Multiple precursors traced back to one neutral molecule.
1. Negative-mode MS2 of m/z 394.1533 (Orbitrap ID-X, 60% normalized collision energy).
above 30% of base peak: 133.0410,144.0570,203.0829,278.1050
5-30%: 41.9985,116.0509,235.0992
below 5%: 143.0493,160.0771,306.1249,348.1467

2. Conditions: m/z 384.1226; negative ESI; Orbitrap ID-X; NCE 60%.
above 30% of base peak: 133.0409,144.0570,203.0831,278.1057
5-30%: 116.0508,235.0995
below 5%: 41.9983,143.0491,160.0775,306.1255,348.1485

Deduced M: 349.1551 from 394.1533 as [M+HCOO]-; 349.1532 from 384.1226 as [M+Cl]-.
Question: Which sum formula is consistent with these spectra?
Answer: C19H19N5O2
Question: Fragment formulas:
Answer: from the [M+HCOO]- precursor, 278.1050 C15H12N5O-; 203.0829 C11H11N2O2-; 144.0570 C8H6N3-; 133.0410 C7H5N2O-; 116.0509 C8H6N-
Question: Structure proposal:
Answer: O=C(Nc1cccc(NC(=O)c2cccc(-c3ncn[nH]3)c2)c1)C(C)C
